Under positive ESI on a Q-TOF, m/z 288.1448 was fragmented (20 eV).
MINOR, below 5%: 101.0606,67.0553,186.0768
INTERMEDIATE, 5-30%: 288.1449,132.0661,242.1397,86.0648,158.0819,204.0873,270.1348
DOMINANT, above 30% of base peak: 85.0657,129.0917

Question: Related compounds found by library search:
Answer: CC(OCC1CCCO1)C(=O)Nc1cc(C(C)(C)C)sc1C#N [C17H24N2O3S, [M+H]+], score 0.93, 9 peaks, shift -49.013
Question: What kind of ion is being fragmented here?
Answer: [M+H]+
Question: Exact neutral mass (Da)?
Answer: 287.1369
Question: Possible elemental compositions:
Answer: C10H22FNO7 (-1.8 ppm), C13H21NO6 (+2.2 ppm), C11H18FN5O3 (-6.4 ppm), C12H22N3O3P (-8.2 ppm), C9H23ClFN5S (+9.9 ppm); 18 CHNOPSFCl formulas within 10 ppm
Question: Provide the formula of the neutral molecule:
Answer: C13H21NO6
Question: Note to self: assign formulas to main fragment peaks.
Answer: 132.0661 C5H10NO3+, 129.0917 C7H13O2+, 85.0657 C5H9O+
Question: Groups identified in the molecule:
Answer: carboxylic acid; amide; morpholine
Question: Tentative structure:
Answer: CC(OCC1CCCO1)C(=O)N1CCOCC1C(=O)O
